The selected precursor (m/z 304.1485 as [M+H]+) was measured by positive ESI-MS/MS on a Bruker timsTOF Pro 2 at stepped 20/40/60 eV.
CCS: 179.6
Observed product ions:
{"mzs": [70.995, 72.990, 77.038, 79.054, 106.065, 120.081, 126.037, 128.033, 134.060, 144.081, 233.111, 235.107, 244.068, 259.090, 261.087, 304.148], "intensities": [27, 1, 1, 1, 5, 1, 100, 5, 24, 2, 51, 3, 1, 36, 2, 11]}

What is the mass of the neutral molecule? 303.1405. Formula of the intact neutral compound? C16H21N3OS. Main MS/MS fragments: 259.090 C14H15N2OS+; 233.111 C13H17N2S+; 134.060 C8H8NO+; 126.037 C6H8NS+; 106.065 C7H8N+. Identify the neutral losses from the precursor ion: C2H7N (dimethylamine or ethylamine) to 259.090. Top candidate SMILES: CCNC(=O)c1ccc(NCc2csc(CC)n2)c(C)c1. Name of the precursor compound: N-ethyl-4-{[(2-ethyl-1,3-thiazol-4-yl)methyl]amino}-3-methylbenzamide.
